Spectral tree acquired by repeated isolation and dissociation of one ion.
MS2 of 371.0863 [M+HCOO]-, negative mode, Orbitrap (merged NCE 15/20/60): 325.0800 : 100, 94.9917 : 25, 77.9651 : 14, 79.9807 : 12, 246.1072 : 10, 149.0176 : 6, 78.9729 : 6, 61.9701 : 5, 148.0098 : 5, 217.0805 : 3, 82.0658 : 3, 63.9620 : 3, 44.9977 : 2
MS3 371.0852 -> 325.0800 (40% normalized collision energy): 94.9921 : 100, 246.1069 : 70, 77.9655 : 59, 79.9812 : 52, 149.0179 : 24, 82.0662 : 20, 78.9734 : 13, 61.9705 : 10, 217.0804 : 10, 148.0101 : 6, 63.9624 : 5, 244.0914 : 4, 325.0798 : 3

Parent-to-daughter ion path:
C14H19N4O4S2- -(CH2O2)-> C13H17N4O2S2-
1. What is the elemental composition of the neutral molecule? C13H18N4O2S2
2. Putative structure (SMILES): NS(=O)(=O)NCC1CCCN(c2nc3ccccc3s2)C1
